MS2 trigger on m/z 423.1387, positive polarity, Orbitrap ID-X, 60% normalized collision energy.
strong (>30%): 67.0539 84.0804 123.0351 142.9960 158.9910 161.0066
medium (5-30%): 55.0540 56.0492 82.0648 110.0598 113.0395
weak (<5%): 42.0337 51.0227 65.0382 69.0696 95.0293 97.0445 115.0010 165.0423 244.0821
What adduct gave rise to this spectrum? [M+H]+. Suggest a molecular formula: C20H23FN2O5S. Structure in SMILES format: COc1cccc(NC(=O)N2CCC(S(=O)(=O)c3ccc(F)cc3)CC2)c1OC.
